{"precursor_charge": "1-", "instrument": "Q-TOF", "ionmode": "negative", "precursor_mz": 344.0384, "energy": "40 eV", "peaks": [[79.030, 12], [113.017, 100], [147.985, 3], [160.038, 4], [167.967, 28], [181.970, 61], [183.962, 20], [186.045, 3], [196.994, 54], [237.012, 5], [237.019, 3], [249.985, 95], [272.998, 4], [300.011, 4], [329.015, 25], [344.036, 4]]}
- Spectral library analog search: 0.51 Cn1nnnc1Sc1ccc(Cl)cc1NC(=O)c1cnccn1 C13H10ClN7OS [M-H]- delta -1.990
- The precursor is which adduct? [M-H]-
- Molecular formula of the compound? C15H12ClN5OS
- For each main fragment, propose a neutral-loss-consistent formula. 329.015 C14H8ClN5OS-; 249.985 C10H5ClN3OS-; 183.962 C7H3ClNOS-; 167.967 C7H3ClNS-; 113.017 C6H6Cl-
- rdbe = 12
- Canonical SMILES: Cn1ccnc1Sc1ccc(Cl)cc1NC(=O)c1cnccn1
